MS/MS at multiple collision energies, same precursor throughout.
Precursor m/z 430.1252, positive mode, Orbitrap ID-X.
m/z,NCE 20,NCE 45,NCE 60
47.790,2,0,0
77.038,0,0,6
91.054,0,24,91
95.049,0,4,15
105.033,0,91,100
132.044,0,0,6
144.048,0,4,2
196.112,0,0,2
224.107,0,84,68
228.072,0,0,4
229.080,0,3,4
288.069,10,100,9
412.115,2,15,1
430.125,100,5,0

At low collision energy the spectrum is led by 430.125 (C21H24N3O3S2+); at high energy, 105.033 (C7H5O+) takes over.
Question: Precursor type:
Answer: [M+H]+
Question: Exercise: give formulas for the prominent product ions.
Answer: 412.115 C21H22N3O2S2+; 288.069 C15H14NO3S+; 105.033 C7H5O+; 91.054 C7H7+
Question: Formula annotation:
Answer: C21H23N3O3S2
Question: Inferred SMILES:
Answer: CC(C)c1csc(NC(=O)c2ccc(S(=O)(=O)N(C)Cc3ccccc3)cc2)n1
